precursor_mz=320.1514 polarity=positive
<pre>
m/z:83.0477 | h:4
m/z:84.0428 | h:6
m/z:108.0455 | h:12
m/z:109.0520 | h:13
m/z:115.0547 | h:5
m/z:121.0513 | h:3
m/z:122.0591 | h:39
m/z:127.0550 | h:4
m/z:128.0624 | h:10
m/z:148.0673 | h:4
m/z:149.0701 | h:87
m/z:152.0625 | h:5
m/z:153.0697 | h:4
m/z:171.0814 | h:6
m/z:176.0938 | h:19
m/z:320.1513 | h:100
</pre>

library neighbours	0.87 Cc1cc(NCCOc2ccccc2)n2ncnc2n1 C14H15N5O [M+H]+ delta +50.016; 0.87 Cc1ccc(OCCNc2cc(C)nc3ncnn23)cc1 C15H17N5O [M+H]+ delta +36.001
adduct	[M+H]+
candidate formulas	C15H26FNOS2 (+0.4 ppm), C18H17N5O (+2.5 ppm), C10H21F4N5S (-3.9 ppm), C10H21N7O3S (+4.6 ppm); 34 CHNOPSFCl formulas within 10 ppm
formula	C18H17N5O
fragments	176.0938 C8H10N5+, 171.0814 C12H11O+, 128.0624 C10H8+
smiles	Cc1cc(NCCOc2cccc3ccccc23)n2ncnc2n1
name	5-methyl-N-[2-(naphthalen-1-yloxy)ethyl]-[1,2,4]triazolo[1,5-a]pyrimidin-7-amine
instrument	Bruker timsTOF Pro 2
collision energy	20/40/60 eV combined
ccs	167.3
